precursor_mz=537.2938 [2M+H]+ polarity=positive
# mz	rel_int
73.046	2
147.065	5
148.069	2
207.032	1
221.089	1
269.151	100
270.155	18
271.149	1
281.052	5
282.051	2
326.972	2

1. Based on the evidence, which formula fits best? C14H16N6
2. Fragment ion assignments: 269.151 C14H17N6+, 147.065 C7H7N4+
3. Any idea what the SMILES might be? Cc1nnc2n1CC(CNc1ccc(C#N)cn1)CC2
4. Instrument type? Bruker timsTOF Pro 2
5. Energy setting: 40 eV
6. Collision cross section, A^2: 216.7
